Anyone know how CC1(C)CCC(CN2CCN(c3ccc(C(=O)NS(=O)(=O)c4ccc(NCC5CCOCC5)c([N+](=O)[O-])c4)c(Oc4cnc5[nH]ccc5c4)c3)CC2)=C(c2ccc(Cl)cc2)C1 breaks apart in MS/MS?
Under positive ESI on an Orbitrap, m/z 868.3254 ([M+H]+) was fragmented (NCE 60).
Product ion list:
321.1347 49
278.0921 23
264.0763 35
252.1133 11
237.0656 7
177.0463 100
163.0306 99
162.0230 7
159.0800 7
156.0932 5
151.0306 7
149.0149 6
145.0642 10
142.0775 68
141.0695 28
128.0617 42
125.0149 15
115.0539 10
69.0695 52
55.0540 6
